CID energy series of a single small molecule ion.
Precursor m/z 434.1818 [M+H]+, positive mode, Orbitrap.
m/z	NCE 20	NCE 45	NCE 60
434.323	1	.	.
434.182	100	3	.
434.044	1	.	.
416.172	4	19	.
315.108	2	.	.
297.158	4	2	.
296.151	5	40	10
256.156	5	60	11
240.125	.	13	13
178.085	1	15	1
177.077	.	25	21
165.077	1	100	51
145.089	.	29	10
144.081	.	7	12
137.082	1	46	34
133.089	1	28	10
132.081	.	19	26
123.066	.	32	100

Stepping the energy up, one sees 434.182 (C23H24N5O4+) lose its lead to 123.066 (C5H7N4+).
Q: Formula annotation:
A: C23H23N5O4
Q: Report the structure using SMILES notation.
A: O=C(COc1ccc2c(c1)OCO2)Nc1cc(N2CCN(c3ccccc3)CC2)ncn1
